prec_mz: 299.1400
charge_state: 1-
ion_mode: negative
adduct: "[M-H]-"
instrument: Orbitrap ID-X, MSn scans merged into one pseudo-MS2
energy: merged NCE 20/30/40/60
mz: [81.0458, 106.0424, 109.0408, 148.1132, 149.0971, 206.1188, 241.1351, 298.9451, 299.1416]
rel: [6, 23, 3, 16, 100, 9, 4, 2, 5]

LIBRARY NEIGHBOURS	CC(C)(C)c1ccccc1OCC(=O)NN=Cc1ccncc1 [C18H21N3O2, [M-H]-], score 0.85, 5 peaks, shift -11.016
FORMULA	C17H20N2O3
FRAGMENTS	206.1188 C12H16NO2-; 149.0971 C10H13O-; 148.1132 C10H14N-; 106.0424 C7H6O-; 81.0458 C4H5N2-
GROUPS	amide; benzene ring; furan
SMILES	CCCCc1ccc(OCC(=O)NN=Cc2ccco2)cc1
